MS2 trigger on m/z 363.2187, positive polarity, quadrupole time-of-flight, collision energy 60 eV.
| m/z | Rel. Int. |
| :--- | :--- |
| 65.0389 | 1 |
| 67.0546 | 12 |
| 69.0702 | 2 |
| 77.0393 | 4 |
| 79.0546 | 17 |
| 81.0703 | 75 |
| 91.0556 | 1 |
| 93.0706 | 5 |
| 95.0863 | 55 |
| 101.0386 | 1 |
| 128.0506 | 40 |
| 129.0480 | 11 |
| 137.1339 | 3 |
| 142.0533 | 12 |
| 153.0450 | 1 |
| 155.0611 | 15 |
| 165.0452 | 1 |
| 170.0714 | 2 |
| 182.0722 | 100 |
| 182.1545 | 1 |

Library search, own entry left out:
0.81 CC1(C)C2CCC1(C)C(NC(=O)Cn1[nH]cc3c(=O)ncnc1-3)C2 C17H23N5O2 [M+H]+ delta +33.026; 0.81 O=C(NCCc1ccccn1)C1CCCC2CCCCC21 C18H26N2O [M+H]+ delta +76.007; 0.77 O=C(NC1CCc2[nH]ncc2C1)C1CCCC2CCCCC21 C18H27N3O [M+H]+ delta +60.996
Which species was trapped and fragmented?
[M+H]+
Possible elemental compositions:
C16H31ClF4N2 (+0.6 ppm), C19H27FN4O2 (-1.1 ppm), C22H26N4O (+2.1 ppm), C11H26N10O4 (-6.7 ppm); 36 CHNOPSFCl formulas within 10 ppm
Which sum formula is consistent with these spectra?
C22H26N4O
Interpreted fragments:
182.0722 C11H8N3+; 155.0611 C10H7N2+; 142.0533 C9H6N2+; 128.0506 C9H6N+; 95.0863 C7H11+; 81.0703 C6H9+; 79.0546 C6H7+; 67.0546 C5H7+
Unsaturation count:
12
Proposed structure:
C(=O)(NCc1nc(-c2cccc(C#N)c2)c[nH]1)C1CCC2CCCCC2C1
